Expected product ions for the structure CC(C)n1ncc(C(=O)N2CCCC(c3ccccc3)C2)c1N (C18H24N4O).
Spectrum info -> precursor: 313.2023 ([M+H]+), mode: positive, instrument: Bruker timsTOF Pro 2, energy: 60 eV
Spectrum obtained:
110.0353 : 100% C4H4N3O+
91.0545 : 50% C7H7+
117.0702 : 17% C9H9+
134.0716 : 8% C7H8N3+
115.0549 : 8% C9H7+
162.1285 : 6% C11H16N+
145.1014 : 5% C11H13+
128.0621 : 4% C10H8+
130.0782 : 3% C10H10+
105.0700 : 3% C8H9+
95.0244 : 3% C4H3N2O+
160.1121 : 3% C11H14N+
106.0650 : 2%
132.0805 : 2% C9H10N+
Ion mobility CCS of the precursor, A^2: 180.1
